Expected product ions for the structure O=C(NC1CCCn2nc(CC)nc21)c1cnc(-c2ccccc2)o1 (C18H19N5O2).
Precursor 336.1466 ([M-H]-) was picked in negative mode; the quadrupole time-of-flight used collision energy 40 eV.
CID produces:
81.0339 (5, C5H5O-), 96.0571 (34, C4H6N3-), 116.0496 (7, C8H6N-), 117.0349 (8), 144.0460 (100, C9H6NO-)
